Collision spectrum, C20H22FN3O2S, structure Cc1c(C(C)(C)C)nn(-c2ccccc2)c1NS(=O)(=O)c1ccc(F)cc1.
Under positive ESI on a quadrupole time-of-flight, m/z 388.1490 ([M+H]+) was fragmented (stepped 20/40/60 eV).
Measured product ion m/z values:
STRONG (over 30%) | 172.088; 228.150 [C14H18N3+]; 388.149 [C20H23FN3O2S+]
MEDIUM (5 to 30%) | 145.077; 186.103; 187.111; 214.134 [C13H16N3+]; 229.157
WEAK (up to 5%) | 93.057; 137.108 [C8H13N2+]; 155.061 [C10H7N2+]; 211.123 [C14H15N2+]
CCS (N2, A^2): 188.8
